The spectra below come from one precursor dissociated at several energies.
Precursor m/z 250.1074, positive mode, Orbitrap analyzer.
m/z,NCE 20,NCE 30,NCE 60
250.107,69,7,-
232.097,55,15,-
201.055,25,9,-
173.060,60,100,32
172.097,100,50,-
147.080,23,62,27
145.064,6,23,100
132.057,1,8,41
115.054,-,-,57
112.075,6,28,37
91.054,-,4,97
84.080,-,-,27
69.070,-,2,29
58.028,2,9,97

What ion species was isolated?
[M+H]+
What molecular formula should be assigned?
C13H15NO4
Which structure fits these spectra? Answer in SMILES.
COc1cccc(C2C(C(=O)O)CC(=O)N2C)c1
